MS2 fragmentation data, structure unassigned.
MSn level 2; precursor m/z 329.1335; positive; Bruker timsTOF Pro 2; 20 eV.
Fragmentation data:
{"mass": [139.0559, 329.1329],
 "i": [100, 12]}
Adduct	[M+H]+
Formula	C15H21FN2O3S
Smiles	COc1ccc(CN2CCC(S(=O)(=O)NC3CC3)C2)cc1F
